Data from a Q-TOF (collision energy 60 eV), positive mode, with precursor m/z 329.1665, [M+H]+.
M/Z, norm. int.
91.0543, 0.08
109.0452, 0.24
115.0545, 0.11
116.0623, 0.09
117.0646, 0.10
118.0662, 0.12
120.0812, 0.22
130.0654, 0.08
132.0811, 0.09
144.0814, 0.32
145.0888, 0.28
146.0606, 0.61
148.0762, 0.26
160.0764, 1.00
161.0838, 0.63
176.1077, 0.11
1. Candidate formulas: C19H21FN2O2 (+1.6 ppm), C11H28N4O3S2 (-3.2 ppm), C12H18F2N8O (+6.3 ppm); 41 CHNOPSFCl formulas within 10 ppm
2. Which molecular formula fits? C19H21FN2O2
3. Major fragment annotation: 161.0838 C10H11NO+, 148.0762 C9H10NO+, 146.0606 C9H8NO+, 145.0888 C10H11N+, 132.0811 C9H10N+, 120.0812 C8H10N+, 115.0545 C9H7+, 109.0452 C7H6F+
4. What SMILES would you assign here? COc1ccc2c(c1NCC(=O)NCc1ccc(F)cc1)CCC2
5. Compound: N-[(4-fluorophenyl)methyl]-2-[(5-methoxy-2,3-dihydro-1H-inden-4-yl)amino]acetamide
